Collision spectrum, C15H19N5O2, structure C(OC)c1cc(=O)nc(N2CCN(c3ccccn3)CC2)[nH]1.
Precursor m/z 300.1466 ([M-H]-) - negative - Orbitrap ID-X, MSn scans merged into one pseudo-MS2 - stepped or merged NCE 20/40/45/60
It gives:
+++, above 30% of base peak: 67.0300, 93.0456, 180.0776, 206.0933, 300.1467 | ++, 5-30%: 40.0191, 66.0348 | +, below 5%: 178.0622
